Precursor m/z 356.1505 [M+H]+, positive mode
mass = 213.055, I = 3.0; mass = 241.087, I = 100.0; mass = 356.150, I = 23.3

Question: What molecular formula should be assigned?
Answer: C20H21NO5
Question: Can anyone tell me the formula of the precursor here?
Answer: C20H22NO5+
Question: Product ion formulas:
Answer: 241.087 C15H13O3+, 213.055 C13H9O3+
Question: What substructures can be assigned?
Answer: carboxylic acid; amide; benzene ring; pyrrolidine
Question: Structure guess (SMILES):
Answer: c1ccc(C(=O)N2CCC(C(=O)O)C2)c(Oc2ccccc2OCC)c1
Question: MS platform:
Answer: Bruker timsTOF Pro 2
Question: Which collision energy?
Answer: 20 eV
Question: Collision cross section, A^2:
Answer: 182.2
